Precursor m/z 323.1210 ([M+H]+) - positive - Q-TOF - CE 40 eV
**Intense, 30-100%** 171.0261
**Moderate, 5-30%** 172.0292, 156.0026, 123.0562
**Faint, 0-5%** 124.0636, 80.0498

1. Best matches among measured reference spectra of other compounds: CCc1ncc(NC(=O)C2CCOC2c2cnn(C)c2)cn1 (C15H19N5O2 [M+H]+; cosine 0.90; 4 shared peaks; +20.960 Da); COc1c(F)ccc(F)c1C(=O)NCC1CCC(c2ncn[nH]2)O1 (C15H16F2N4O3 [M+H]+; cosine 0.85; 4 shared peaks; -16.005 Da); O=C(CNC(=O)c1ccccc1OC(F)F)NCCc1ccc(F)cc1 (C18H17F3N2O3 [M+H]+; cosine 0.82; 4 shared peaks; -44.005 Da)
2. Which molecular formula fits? C16H16F2N2O3
3. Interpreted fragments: 171.0261 C8H5F2O2+, 156.0026 C7H2F2O2+, 124.0636 C6H8N2O+
4. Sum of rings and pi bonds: 9
5. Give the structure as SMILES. CCOc1cc(CNC(=O)c2c(F)ccc(F)c2OC)ccn1
6. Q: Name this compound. N-[(2-ethoxypyridin-4-yl)methyl]-3,6-difluoro-2-methoxybenzamide
